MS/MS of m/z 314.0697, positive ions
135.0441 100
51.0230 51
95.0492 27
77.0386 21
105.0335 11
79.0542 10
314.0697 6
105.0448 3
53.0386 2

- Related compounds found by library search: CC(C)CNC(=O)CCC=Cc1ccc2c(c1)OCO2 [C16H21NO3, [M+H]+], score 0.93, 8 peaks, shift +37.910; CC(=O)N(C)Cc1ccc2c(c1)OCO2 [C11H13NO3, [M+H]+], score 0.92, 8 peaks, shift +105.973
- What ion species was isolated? [M+H]+
- Exact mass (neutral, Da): 313.0618
- Possible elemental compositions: C13H15NO6S (+1.3 ppm), C16H12ClN3O2 (+2.0 ppm), C8H10F3N5O5 (-3.1 ppm), C7H16F4N3O2PS (-4.1 ppm); 32 CHNOPSFCl formulas within 5 ppm
- Give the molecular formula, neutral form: C16H12ClN3O2
- Give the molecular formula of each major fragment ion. 135.0441 C8H7O2+, 105.0335 C7H5O+, 95.0492 C6H7O+, 79.0542 C6H7+, 77.0386 C6H5+
- Neutral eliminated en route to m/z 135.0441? C8H6ClN3
- Moieties: benzene ring; pyrimidine; aryl chloride
- State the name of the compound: MBCQ
- Structure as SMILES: C1Oc2ccc(CNc3ncnc4ccc(Cl)cc34)cc2O1
- Instrument: Orbitrap ID-X, MSn scans merged into one pseudo-MS2
- CE: merged NCE 20/30/40/60
